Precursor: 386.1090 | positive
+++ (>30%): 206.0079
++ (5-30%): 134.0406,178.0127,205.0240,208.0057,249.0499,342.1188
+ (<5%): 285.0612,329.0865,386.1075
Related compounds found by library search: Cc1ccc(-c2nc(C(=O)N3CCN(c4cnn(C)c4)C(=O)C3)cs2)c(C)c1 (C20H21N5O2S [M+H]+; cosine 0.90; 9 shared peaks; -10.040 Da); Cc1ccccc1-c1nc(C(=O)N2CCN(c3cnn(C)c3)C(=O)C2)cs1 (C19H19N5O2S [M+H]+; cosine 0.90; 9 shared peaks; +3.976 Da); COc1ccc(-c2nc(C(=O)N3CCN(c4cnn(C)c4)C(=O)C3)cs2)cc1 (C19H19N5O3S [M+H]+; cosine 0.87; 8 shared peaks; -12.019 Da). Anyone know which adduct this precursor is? [M+H]+. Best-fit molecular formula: C18H16FN5O2S. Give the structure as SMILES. Cn1cc(N2CCN(C(=O)c3csc(-c4ccc(F)cc4)n3)CC2=O)cn1. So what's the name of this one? 4-[2-(4-fluorophenyl)-1,3-thiazole-4-carbonyl]-1-(1-methyl-1H-pyrazol-4-yl)piperazin-2-one. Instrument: Bruker timsTOF Pro 2. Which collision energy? 40 eV. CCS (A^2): 188.8.
